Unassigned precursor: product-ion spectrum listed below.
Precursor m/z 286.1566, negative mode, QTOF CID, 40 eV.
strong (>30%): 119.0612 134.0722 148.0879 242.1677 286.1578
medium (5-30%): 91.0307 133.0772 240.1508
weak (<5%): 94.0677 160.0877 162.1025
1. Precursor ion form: [M-H]-
2. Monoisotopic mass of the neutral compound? 287.1634
3. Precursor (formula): C16H20N3O2-
4. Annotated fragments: 242.1677 C15H20N3-; 148.0879 C8H10N3-; 134.0722 C7H8N3-
5. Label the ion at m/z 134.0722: C7H8N3-
6. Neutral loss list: CO2 (carbon dioxide) to 242.1677
7. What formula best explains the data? C16H21N3O2
8. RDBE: 8
9. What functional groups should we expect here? carboxylic acid, aniline nitrogen, pyrimidine
10. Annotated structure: O=C(O)C1CC2CCC1CN(c1ccnc(C3CC3)n1)C2
